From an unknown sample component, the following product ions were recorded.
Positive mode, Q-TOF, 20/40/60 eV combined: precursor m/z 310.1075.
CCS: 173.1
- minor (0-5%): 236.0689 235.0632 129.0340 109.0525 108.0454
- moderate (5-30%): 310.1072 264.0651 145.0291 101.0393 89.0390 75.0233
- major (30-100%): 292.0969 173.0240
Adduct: [M+H]+
Neutral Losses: H2O (water) to 292.0969, C2H6O (ethanol) to 264.0651
Formula: C18H15NO4
Rdbe: 12
Smiles: CCOc1ccc(NC(=O)c2cc3ccccc3oc2=O)cc1
Name: N-(4-ethoxyphenyl)-2-oxo-2H-chromene-3-carboxamide
